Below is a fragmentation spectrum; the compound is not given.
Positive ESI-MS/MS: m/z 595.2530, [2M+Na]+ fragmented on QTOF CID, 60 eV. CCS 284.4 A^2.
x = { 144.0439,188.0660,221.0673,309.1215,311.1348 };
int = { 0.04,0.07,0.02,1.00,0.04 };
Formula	C16H18N2O3
Name	N-[(2,3-dihydro-1,4-benzodioxin-6-yl)methyl]-3,5-dimethyl-1H-pyrrole-2-carboxamide
Smiles	Cc1cc(C)c(C(=O)NCc2ccc3c(c2)OCCO3)[nH]1
